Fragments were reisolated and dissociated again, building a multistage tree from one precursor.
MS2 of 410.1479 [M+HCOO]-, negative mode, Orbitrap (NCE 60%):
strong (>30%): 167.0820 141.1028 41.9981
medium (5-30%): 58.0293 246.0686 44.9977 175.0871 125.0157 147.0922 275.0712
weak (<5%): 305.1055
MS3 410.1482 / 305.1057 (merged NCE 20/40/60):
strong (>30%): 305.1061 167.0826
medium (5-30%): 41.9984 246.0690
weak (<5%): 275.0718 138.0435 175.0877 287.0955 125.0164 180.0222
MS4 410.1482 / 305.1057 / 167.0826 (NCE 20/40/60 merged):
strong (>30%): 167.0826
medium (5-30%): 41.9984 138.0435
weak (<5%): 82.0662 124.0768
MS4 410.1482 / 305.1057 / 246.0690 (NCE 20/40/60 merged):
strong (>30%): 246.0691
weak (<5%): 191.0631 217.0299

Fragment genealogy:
C19H25ClN3O5-, minus C3H7NO3 gives C16H18ClN2O2-, minus C8H7Cl gives C8H11N2O2-
C19H25ClN3O5-, minus C3H7NO3 gives C16H18ClN2O2-, minus C2H5NO gives C14H13ClNO-
FORMULA: C18H24ClN3O3
SMILES: CNC(=O)C1(NC(=O)CC(NC(C)=O)c2ccc(Cl)cc2)CCCC1
